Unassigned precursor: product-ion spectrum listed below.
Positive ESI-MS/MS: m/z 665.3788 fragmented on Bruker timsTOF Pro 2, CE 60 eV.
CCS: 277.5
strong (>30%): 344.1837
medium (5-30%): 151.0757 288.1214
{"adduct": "[2M+Na]+", "neutral_mass": "321.1940", "precursor_ion": "C36H54N2NaO8+", "fragments": "344.1837 C18H27NNaO4+; 288.1214 C14H19NNaO4+; 151.0757 C9H11O2+", "formula": "C18H27NO4", "rdbe": "6", "groups": "amide; methoxy; benzene ring", "smiles": "COc1ccc(CN(C(=O)C2CCOC2)C(C)(C)C)c(OC)c1", "name": "N-tert-butyl-N-[(2,4-dimethoxyphenyl)methyl]oxolane-3-carboxamide"}
